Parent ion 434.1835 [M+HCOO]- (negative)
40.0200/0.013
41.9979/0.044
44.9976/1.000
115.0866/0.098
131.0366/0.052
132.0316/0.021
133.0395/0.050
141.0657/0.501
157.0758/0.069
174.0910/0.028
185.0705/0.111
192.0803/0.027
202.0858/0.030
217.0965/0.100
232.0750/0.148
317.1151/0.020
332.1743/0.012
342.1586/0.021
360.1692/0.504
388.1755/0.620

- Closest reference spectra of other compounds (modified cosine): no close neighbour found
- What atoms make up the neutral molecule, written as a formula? C22H23N5O2
- Can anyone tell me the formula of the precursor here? C23H24N5O4-
- Signature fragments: 41.9979 = cyanate
- Chemotaxonomic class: Benzo-1,2,3-triazines
- Connectivity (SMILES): CC(C)C(C(=O)NCCc1c[nH]c2ccccc12)n1nnc2ccccc2c1=O
- Assigned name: EiM07-17983
- Instrument: Orbitrap ID-X
- Collision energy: NCE 20%
